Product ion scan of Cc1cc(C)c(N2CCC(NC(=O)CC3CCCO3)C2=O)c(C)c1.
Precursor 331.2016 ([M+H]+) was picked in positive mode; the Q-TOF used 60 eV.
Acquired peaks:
{"peaks": [[71.049, 107], [91.055, 105], [119.086, 266], [131.074, 71], [146.097, 102], [148.113, 999], [158.097, 114], [160.076, 107]]}
Collision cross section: 182.5
